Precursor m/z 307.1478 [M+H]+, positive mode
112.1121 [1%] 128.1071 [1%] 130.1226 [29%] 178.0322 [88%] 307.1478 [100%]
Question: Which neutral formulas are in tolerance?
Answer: C14H16F2N6 (+0.2 ppm), C10H21F3N2O5 (+0.9 ppm), C16H22N2O2S (+1.1 ppm), C13H23FN2O3S (-2.7 ppm); 16 CHNOPSFCl formulas within 5 ppm
Question: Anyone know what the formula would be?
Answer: C16H22N2O2S
Question: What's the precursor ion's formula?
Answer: C16H23N2O2S+
Question: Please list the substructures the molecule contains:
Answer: alcohol; tertiary amine; piperidine; thiophene
Question: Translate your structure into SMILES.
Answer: c1csc(-c2nc(CN3CCCC(CCO)C3)c(C)o2)c1
Question: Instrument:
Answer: Orbitrap ID-X
Question: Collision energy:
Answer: NCE 20%
